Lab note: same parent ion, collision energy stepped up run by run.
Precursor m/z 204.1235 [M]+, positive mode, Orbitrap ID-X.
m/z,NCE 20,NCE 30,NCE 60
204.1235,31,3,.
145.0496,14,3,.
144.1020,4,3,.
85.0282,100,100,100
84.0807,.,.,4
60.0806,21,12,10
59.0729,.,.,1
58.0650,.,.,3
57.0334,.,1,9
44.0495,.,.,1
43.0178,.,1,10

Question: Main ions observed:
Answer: 145.0496 C6H9O4+; 85.0282 C4H5O2+; 60.0806 C3H10N+; 43.0178 C2H3O+
Question: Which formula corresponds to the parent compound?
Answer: C9H18NO4+
Question: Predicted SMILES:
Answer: C(C)(=O)OC(CC(=O)O)C[N+](C)(C)C
Question: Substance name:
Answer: Acetyl-L-carnitine
